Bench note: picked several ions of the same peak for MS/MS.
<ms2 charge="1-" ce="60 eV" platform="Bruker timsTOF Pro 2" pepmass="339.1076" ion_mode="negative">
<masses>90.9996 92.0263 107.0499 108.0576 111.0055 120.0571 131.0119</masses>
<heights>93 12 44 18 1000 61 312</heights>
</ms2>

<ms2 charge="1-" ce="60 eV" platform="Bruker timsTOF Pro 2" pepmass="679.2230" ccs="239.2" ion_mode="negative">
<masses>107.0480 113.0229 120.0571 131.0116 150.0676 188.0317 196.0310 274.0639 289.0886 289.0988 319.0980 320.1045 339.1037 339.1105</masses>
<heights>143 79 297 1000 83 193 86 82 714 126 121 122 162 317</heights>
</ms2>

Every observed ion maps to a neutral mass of 340.1149 from 339.1076 as [M-H]-, 340.1151 from 679.2230 as [2M-H]-.
{"formula": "C15H15F3N4O2", "fragments": "from the [2M-H]- precursor, 150.0676 C7H8N3O-; 131.0116 C6H2F3-; 120.0571 C6H6N3-", "smiles": "CN(CC1OCCC1c1ncn[nH]1)C(=O)c1cc(F)c(F)cc1F"}
